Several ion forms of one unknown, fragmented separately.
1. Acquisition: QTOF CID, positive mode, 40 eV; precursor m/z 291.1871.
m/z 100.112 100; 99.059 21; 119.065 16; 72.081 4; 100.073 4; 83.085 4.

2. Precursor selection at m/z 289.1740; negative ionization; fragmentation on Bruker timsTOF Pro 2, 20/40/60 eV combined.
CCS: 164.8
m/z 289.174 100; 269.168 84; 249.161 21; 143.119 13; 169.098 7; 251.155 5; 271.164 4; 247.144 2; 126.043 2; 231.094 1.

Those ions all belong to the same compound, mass 290.1798 from 291.1871 as [M+H]+; 290.1813 from 289.1740 as [M-H]-.
Assigned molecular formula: C14H24F2N2O2
List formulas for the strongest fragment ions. from the [M-H]- precursor, 269.168 C14H22FN2O2-; 251.155 C14H20FN2O-; 249.161 C14H21N2O2-; 169.098 C8H13N2O2-; 143.119 C7H15N2O-
Best-matching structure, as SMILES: CCC(NC(=O)C1CCC(F)(F)CC1)(C(N)=O)C(C)C
